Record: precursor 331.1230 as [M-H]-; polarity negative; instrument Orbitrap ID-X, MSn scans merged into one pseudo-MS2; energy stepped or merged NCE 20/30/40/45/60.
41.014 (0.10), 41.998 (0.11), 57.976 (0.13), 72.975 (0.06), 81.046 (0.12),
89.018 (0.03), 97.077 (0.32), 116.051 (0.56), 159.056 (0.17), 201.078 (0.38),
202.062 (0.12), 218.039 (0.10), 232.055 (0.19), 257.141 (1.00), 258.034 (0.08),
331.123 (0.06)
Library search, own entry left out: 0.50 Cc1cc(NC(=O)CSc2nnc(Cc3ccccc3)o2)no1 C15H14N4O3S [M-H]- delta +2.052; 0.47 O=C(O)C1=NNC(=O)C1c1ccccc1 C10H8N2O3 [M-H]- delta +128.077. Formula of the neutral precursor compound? C16H20N4O2S. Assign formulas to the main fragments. 258.034 C12H8N3O2S-; 232.055 C11H10N3OS-; 218.039 C10H8N3OS-; 57.976 CNS-; 41.998 CNO-. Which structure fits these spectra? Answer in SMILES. CC(C)(C)NC(=O)CSc1nc(=O)c(-c2ccccc2)c(N)[nH]1.
